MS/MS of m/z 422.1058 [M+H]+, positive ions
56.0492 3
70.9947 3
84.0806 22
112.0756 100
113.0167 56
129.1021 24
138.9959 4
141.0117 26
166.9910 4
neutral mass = 421.0975
candidate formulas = C17H25Cl2N3O3S (-2.0 ppm), C18H20ClN5O3S (+2.3 ppm), C16H16F5N5OS (-2.5 ppm), C14H26Cl2FN3O4S (-4.7 ppm); 105 CHNOPSFCl formulas within 5 ppm
formula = C18H20ClN5O3S
smiles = NC(=O)C1CCN(C(=O)Cc2csc(NC(=O)Nc3ccc(Cl)cc3)n2)CC1
name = 1-[2-(2-{[(4-CHLOROPHENYL)CARBAMOYL]AMINO}-1,3-THIAZOL-4-YL)ACETYL]PIPERIDINE-4-CARBOXAMIDE
instrument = Orbitrap ID-X
collision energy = 60% (normalized)
